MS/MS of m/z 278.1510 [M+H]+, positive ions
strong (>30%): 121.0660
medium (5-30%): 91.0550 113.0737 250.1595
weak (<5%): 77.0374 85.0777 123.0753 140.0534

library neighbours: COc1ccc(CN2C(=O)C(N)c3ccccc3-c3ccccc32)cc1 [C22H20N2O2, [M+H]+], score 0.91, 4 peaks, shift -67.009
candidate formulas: C13H24ClNO3 (-2.7 ppm), C14H19N3O3 (+3.9 ppm), C9H19F4N3O2 (+8.6 ppm); 12 CHNOPSFCl formulas within 10 ppm
formula: C14H19N3O3
fragments: 250.1595 C13H20N3O2+; 121.0660 C8H9O+; 91.0550 C7H7+
diagnostic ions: 121.0660 = methoxybenzyl, 91.0550 = benzyl/tropylium
rdbe: 7
smiles: COc1ccc(CNC(=O)CN2CCNC(=O)C2)cc1
instrument: Bruker timsTOF Pro 2
collision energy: 20 eV
ccs: 175.0
